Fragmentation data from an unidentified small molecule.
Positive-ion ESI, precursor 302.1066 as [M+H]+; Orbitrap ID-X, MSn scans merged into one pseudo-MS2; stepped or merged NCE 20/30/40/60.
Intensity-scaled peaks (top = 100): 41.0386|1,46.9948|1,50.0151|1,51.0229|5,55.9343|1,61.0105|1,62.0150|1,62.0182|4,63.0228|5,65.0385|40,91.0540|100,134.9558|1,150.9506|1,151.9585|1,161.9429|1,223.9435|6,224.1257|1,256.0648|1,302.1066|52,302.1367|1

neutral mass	301.0997
formula	C14H15N5OS
rdbe	10
groups	alcohol, thioether, benzene ring, imidazole, pyrimidine
smiles	Nc1ncn(Cc2ccccc2)c2nc(SCCO)nc1-2
